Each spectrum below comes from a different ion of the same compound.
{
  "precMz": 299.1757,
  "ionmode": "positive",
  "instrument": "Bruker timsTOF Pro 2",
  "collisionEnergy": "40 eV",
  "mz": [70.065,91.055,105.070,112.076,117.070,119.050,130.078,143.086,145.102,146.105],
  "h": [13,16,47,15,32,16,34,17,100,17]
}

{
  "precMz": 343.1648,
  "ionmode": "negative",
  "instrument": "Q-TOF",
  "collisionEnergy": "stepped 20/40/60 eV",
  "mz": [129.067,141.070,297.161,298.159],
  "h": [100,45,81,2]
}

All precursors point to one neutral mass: 298.1684 from 299.1757 as [M+H]+, 298.1666 from 343.1648 as [M+HCOO]-.
1. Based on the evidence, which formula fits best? C18H22N2O2
2. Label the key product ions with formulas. from the [M+HCOO]- precursor, 297.161 C18H21N2O2-; 141.070 C11H9-; 129.067 C5H9N2O2-
3. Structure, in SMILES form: CC(=O)NCCC(=O)NC(C)Cc1ccc2ccccc2c1
4. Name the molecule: 3-acetamido-N-[1-(naphthalen-2-yl)propan-2-yl]propanamide
